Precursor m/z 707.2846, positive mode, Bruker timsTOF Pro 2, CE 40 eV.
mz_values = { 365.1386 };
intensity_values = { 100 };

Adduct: [2M+Na]+
Formula: C18H19FN4O2
